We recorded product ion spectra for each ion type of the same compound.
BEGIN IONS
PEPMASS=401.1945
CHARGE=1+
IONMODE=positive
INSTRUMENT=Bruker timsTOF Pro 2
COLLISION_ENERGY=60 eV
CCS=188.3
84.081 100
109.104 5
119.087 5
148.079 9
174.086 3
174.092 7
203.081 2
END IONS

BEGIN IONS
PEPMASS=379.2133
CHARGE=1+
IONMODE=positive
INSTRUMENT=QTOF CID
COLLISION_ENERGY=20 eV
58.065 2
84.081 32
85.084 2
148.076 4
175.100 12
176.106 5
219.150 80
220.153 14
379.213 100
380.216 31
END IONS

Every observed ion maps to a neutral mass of 378.2053 from 401.1945 as [M+Na]+, 378.2060 from 379.2133 as [M+H]+.
{"formula": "C22H26N4O2", "fragments": "from the [M+Na]+ precursor, 174.092 C11H12NO+, 119.087 C9H11+, 84.081 C5H10N+", "smiles": "CCN1CC(CN(C)Cc2nc(Cc3ccccc3)no2)Oc2ccccc21", "name": "[(3-benzyl-1,2,4-oxadiazol-5-yl)methyl][(4-ethyl-3,4-dihydro-2H-1,4-benzoxazin-2-yl)methyl]methylamine"}
